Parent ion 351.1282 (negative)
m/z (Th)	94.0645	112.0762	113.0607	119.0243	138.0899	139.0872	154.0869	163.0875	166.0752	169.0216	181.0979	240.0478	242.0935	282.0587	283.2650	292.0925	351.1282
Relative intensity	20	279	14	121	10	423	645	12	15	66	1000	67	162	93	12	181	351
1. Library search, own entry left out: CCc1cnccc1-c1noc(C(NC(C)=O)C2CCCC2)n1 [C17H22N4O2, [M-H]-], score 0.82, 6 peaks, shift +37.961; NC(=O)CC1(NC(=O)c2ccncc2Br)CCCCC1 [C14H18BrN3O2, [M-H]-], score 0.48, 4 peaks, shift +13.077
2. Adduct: [M-H]-
3. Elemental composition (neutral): C16H18F2N4O3
4. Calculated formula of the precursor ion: C16H17F2N4O3-
5. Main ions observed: 292.0925 C14H12F2N3O2-; 242.0935 C13H12N3O2-; 112.0762 C6H10NO-
6. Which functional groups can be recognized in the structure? amide; pyridine
7. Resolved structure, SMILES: c1cnc(OC(F)F)cc1-c1noc(C(NC(C)=O)C2CCCC2)n1
8. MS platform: Bruker timsTOF Pro 2
9. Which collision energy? 20/40/60 eV combined
10. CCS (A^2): 188.6
